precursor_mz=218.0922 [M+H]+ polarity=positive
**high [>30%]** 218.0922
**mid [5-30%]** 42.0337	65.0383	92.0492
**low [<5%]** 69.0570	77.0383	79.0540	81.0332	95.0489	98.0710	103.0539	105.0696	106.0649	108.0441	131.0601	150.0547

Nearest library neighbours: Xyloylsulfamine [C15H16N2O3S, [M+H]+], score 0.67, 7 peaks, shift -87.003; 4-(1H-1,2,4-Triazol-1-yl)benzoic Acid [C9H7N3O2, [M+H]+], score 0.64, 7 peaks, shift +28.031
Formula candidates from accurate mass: C11H11N3O2 (-0.9 ppm), C8H15ClF3N (+1.9 ppm), C6H12ClN7 (+3.0 ppm)
Elemental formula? C11H11N3O2
Label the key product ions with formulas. 95.0489 C6H7O+, 79.0540 C6H7+
Structure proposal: Cc1nc(C)n(-c2ccc(C(=O)O)cc2)n1
Which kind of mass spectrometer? Orbitrap ID-X
Collision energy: merged NCE 20/60
